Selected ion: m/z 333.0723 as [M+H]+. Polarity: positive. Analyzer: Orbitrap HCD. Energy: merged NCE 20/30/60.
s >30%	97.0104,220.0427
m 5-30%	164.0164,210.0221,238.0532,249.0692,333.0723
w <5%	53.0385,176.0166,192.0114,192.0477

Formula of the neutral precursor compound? C16H16N2O2S2. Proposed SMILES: CCn1ccc2sc(C)c(C(=O)NCc3cccs3)c2c1=O. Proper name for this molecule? 5-ETHYL-2-METHYL-4-OXO-N-[(THIOPHEN-2-YL)METHYL]-4H,5H-THIENO[3,2-C]PYRIDINE-3-CARBOXAMIDE.
